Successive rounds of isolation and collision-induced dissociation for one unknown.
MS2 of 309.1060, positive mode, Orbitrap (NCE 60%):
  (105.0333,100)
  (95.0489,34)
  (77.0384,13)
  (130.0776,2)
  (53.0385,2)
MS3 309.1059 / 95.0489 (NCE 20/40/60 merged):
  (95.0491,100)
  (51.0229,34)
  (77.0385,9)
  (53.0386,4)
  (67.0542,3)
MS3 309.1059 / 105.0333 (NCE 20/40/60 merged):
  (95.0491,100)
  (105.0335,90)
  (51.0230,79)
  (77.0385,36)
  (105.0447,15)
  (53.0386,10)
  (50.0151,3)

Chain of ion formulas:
C18H17N2OS+, minus C11H12N2S gives C7H5O+
{"adduct": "[M+H]+", "formula": "C18H16N2OS", "smiles": "Cc1ccc(-c2csc(NC(=O)c3ccccc3)n2)c(C)c1", "name": "INH1"}
